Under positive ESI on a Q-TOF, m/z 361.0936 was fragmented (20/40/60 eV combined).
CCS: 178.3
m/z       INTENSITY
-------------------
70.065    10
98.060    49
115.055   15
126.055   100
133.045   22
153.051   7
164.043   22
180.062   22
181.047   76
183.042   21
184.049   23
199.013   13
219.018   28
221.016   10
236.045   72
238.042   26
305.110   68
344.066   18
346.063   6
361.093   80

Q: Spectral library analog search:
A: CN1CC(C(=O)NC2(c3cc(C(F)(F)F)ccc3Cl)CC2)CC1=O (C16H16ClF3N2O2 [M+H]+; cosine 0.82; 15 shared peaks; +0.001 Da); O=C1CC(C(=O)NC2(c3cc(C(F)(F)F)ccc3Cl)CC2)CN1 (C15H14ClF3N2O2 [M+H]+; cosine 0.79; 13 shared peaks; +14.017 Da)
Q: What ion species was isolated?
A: [M+H]+
Q: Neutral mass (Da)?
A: 360.0852
Q: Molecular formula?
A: C16H16ClF3N2O2
Q: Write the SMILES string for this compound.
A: O=C1CC(C(=O)NC2(c3cc(C(F)(F)F)ccc3Cl)CC2)CCN1
